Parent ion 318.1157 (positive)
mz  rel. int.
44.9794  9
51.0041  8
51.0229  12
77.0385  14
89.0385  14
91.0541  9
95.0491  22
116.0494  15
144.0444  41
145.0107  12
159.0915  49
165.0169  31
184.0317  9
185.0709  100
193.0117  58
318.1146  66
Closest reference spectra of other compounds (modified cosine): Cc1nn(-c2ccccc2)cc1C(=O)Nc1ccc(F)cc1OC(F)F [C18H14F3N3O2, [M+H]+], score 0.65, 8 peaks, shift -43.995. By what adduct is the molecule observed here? [M+H]+. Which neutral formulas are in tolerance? C15H13F2N5O (-1.2 ppm), C10H13F6N5 (+2.9 ppm), C12H22F3NOS2 (-3.4 ppm), C14H20FNO4S (-4.0 ppm); 25 CHNOPSFCl formulas within 5 ppm. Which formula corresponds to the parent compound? C15H13F2N5O. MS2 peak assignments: 185.0709 C11H9N2O+; 159.0915 C10H11N2+; 77.0385 C6H5+; 51.0041 CHF2+. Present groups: amide; benzene ring; pyrazole. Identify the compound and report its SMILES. Cc1nn(-c2ccccc2)cc1C(=O)Nc1cnn(C(F)F)c1. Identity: N-[1-(difluoromethyl)-1H-pyrazol-4-yl]-3-methyl-1-phenyl-1H-pyrazole-4-carboxamide. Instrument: Orbitrap ID-X, MSn scans merged into one pseudo-MS2. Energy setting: merged NCE 20/40/45/60.
